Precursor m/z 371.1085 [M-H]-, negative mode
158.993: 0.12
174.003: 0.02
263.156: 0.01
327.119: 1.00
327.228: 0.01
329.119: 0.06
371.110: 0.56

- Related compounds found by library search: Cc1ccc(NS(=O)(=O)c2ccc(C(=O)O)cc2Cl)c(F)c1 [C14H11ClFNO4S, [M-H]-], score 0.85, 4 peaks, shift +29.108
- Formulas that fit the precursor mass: C16H21FN2O5S (+0.7 ppm), C13H21N6O3PS (+6.5 ppm), C13H23Cl2FN4O3 (+7.1 ppm), C13H25FN2O5S2 (-8.4 ppm); 128 CHNOPSFCl formulas within 10 ppm
- Formula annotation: C16H21FN2O5S
- Calculated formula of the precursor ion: C16H20FN2O5S-
- What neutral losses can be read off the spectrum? CO2 (carbon dioxide) to 327.119
- Annotated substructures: carboxylic acid, amide, sulfonamide, benzene ring, piperidine, aryl fluoride
- 2D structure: C1CCN(S(=O)(=O)c2cc(F)cc(C(=O)O)c2)CC1NC(=O)C(C)C
- Instrument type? Bruker timsTOF Pro 2
- Collision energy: 20 eV
- CCS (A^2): 179.4
